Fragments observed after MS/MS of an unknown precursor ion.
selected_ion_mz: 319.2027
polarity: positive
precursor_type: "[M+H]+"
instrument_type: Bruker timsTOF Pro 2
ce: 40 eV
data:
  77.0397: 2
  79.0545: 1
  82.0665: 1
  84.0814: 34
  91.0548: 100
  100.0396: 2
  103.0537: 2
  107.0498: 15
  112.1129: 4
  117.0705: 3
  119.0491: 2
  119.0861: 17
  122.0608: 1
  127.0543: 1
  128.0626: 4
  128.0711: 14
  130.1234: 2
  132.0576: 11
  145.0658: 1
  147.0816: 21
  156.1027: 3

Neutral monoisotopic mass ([M+H]+): 319.2027 - 1.0073 = 318.1954 Da
Mass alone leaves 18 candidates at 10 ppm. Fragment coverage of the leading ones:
C11H26N8OS +1.2 ppm, 74%
C18H26N2O3 +3.4 ppm, 99%
C12H27N6O2P +6.6 ppm, 88%
C13H24F2N6O -8.0 ppm, 79%
C11H23FN8O2 +8.2 ppm, 87%
The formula C18H26N2O3 best accounts for the observed fragments, at +3.4 ppm and RDBE 7.
Given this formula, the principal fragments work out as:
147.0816 C10H11O+, loss of C8H16N2O2
132.0576 C9H8O+, loss of C9H19N2O2
128.0711 C6H10NO2+, loss of C12H17NO
128.0626 C10H8+, loss of C8H19N2O3
119.0861 C9H11+, loss of C9H16N2O3
112.1129 C7H14N+, loss of C11H13NO3
107.0498 C7H7O+, loss of C11H20N2O2
91.0548 C7H7+, loss of C11H20N2O3; benzyl/tropylium
84.0814 C5H10N+, loss of C13H17NO3; tetrahydropyridinium (piperidine type)
Fragmentation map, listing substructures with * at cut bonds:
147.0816 *Cc1ccccc1OCC=C
132.0576 *c1ccccc1OCC=C
128.0711 *OC1CCN(C(*)=O)CC1
91.0548 *Cc1ccccc1*
The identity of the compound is C=CCOc1ccccc1CNC(=O)N1CCC(OCC)CC1, formula C18H26N2O3.
